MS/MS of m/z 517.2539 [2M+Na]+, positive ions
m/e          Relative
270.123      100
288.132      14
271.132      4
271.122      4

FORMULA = C13H17N3O2
INSTRUMENT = Bruker timsTOF Pro 2
COLLISION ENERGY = 20 eV
CCS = 241.1
